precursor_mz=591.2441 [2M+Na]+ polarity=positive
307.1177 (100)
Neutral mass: 284.1273. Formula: C15H16N4O2. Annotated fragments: 307.1177 C15H16N4NaO2+. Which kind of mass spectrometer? Bruker timsTOF Pro 2. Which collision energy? stepped 20/40/60 eV. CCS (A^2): 237.7.
